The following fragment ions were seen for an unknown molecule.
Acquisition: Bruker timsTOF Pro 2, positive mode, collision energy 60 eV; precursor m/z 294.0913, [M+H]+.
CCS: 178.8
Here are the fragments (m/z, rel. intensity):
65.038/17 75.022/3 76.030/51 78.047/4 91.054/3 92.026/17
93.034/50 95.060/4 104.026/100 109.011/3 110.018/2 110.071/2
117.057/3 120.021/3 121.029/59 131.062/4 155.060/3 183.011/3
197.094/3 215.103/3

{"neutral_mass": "293.0834", "precursor_ion": "C13H16N3O3S+", "fragments": "104.026 C5H2N3+, 95.060 C5H7N2+, 92.026 C4H2N3+, 78.047 C6H6+, 76.030 C6H4+, 75.022 C6H3+", "formula": "C13H15N3O3S", "rdbe": "8", "groups": "amide, benzene ring, pyrazole", "smiles": "Cc1nn(C)cc1NC(=O)c1ccc(S(C)(=O)=O)cc1", "name": "N-(1,3-dimethyl-1H-pyrazol-4-yl)-4-methanesulfonylbenzamide"}
